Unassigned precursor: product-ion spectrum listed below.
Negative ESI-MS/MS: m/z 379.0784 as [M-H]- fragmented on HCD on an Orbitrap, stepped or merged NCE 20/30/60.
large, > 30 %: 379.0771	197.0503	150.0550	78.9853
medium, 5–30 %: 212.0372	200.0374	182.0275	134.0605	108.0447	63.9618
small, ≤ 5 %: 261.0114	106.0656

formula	C17H20N2O4S2
smiles	O=S(C)(=O)Nc1c(C)ccc(S(=O)(=O)N2CCc3ccccc32)c1C
name	N-[3-(2,3-dihydro-1H-indol-1-ylsulfonyl)-2,6-dimethylphenyl]methanesulfonamide
